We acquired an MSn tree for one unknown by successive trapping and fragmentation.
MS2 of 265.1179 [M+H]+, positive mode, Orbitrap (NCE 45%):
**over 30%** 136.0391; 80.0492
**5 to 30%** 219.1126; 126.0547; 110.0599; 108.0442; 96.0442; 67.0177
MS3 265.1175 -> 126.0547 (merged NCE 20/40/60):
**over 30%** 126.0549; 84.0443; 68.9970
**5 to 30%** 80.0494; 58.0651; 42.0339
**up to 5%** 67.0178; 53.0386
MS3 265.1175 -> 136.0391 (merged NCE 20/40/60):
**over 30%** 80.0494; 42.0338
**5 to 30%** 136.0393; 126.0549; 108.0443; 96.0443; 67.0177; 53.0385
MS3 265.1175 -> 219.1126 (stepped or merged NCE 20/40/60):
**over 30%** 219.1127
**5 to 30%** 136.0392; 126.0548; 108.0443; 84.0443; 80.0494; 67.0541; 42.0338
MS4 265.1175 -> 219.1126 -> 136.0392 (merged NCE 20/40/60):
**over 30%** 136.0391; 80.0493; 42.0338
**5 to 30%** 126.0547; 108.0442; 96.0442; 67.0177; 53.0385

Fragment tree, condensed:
C13H17N2O4+ -(C7H9NO2)-> C6H8NO2+
C13H17N2O4+ -(C6H11NO2)-> C7H6NO2+
C13H17N2O4+ -(CH2O2)-> C12H15N2O2+ -(C5H9N)-> C7H6NO2+
1. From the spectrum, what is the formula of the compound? C13H16N2O4
2. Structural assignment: n1(C)ccc(C(=O)N2CCCC(C(=O)O)C2)cc1=O
